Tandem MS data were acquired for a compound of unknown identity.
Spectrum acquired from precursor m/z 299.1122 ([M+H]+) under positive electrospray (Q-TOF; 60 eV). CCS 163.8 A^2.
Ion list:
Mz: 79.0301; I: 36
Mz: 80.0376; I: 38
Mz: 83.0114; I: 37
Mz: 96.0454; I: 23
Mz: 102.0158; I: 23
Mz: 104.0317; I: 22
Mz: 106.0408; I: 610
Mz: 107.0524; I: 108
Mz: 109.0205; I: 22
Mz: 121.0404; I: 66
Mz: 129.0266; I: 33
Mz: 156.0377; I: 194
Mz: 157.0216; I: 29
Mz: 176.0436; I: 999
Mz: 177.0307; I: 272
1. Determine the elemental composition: C13H13F3N4O
2. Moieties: amide, pyridine, pyrazole, trifluoromethyl
3. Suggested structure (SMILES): CCN(C(=O)c1ccn(CC(F)(F)F)n1)c1cccnc1
4. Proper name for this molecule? N-ethyl-N-(pyridin-3-yl)-1-(2,2,2-trifluoroethyl)-1H-pyrazole-3-carboxamide
